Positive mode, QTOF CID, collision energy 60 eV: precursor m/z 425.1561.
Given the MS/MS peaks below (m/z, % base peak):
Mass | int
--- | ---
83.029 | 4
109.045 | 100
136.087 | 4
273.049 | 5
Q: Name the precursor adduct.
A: [M+H]+
Q: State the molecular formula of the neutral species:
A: C21H21FN6OS
Q: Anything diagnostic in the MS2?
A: 109.045 = fluorobenzyl
Q: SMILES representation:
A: Cc1nn(Cc2ccc(F)cc2)c2sc(C(=O)N3CCCCC3c3nc[nH]n3)cc12
